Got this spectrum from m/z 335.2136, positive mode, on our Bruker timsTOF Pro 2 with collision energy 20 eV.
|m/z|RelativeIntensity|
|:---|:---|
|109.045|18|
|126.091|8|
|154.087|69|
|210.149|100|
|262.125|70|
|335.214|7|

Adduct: [M+H]+
Formula: C19H27FN2O2
Fragments: 262.125 C15H17FNO2+; 210.149 C12H20NO2+; 154.087 C8H12NO2+; 126.091 C7H12NO+; 109.045 C7H6F+
Groups: amide, benzene ring, aryl fluoride
Smiles: CC(C)(C)NC(=O)CC1(C(=O)NCc2ccc(F)cc2)CCCC1
